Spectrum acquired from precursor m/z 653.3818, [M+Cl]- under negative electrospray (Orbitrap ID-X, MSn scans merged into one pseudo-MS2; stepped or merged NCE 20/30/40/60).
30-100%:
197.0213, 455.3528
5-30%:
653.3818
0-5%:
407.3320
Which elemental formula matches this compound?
C36H58O8
What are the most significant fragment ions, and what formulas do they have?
455.3528 C30H47O3-; 407.3320 C29H43O-
What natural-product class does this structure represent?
Terpenoids > Triterpenoids > Oleanane triterpenoids
Structure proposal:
CC1(C)CCC2(C(=O)OC3OC(CO)C(O)C(O)C3O)CCC3(C)C(=CCC4C5(C)CCC(O)C(C)(C)C5CCC43C)C2C1
